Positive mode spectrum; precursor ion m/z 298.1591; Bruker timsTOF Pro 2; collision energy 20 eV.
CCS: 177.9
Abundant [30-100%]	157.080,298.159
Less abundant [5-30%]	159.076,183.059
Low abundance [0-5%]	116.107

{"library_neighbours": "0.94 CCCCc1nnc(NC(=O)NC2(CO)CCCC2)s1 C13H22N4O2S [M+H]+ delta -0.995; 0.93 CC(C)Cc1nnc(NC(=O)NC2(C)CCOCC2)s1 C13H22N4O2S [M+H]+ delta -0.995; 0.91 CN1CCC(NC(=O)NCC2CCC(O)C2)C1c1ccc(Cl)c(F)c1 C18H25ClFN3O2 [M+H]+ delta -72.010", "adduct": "[M+H]+", "neutral_mass": "297.1511", "formula": "C14H23N3O2S", "smiles": "C1(C)(C)C(O)CC1NC(=O)Nc1ncc(C(C)(C)C)s1", "name": "1-(5-tert-butyl-1,3-thiazol-2-yl)-3-(3-hydroxy-2,2-dimethylcyclobutyl)urea"}
